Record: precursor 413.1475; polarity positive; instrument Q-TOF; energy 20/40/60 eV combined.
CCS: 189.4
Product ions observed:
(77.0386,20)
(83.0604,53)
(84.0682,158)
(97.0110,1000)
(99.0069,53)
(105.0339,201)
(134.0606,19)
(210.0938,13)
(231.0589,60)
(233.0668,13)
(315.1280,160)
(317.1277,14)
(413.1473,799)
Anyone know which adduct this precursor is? [M+H]+
Give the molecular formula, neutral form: C21H24N4OS2
SMILES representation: O=C(NCc1nc(CN2CCN(Cc3cccs3)CC2)cs1)c1ccccc1
